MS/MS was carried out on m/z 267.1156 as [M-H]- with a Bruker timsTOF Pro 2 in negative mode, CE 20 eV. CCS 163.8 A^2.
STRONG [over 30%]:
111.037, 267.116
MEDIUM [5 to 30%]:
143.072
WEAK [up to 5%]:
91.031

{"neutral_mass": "268.1223", "formula": "C13H17FN2O3", "smiles": "O=C(O)C(CNc1ncccc1F)C1CCOCC1"}
